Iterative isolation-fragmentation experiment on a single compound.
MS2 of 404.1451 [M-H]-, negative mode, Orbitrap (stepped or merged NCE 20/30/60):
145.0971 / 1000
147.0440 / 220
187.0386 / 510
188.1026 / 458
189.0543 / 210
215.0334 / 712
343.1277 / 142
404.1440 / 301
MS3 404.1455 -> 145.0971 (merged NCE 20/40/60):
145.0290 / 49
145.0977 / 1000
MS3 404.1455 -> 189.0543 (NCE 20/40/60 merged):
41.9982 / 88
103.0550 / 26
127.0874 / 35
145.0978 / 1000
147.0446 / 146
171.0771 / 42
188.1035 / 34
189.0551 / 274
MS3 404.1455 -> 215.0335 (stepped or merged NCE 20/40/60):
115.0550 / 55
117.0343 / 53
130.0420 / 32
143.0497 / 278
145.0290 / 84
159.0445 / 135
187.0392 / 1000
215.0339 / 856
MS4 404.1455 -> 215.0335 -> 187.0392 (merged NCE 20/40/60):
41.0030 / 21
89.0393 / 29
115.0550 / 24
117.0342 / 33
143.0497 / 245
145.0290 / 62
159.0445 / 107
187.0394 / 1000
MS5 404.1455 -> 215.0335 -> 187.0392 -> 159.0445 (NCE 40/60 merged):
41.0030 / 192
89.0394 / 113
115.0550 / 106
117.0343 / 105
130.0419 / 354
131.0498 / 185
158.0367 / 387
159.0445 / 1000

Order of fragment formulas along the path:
C19H22N3O7- -(C13H9NO5)-> C6H13N2O2-
1. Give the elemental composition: C19H23N3O7
2. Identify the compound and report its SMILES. c1(C)c(CC(=O)NC(CCCCNC(N)=O)C(=O)O)c(=O)oc2cc(O)ccc12
3. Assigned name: EiM07-28582
